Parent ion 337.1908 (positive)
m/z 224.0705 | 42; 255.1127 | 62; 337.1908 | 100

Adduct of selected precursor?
[M+H]+
Formula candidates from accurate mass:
C13H25F5N2O2 (-0.3 ppm), C11H22F2N8O2 (+0.4 ppm), C21H24N2O2 (-0.8 ppm), C14H24N8S (-2.8 ppm), C8H23F3N8O3 (-3.0 ppm); 15 CHNOPSFCl formulas within 5 ppm
Suggest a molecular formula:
C21H24N2O2
Determine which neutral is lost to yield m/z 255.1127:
C6H10
What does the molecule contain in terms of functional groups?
amide; benzene ring
Annotation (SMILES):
CN(C(=O)c1cccc(NC(=O)c2ccccc2)c1)C1CCCCC1
Which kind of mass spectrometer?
Orbitrap ID-X
Which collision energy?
NCE 20
